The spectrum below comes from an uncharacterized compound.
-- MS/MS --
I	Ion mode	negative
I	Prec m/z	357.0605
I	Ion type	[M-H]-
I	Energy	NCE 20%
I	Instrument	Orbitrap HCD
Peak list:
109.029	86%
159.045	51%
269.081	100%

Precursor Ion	C18H13O8-
Fragments	269.081 C16H13O4-; 159.045 C10H7O2-; 109.029 C6H5O2-
Formula	C18H14O8
Rdbe	12
Class	Phenylpropanoids and polyketides > Stilbenes
Groups	carboxylic acid, phenol, benzene ring
Smiles	O=C(O)C=Cc1ccc(O)c(O)c1C(=Cc1ccc(O)c(O)c1)C(=O)O
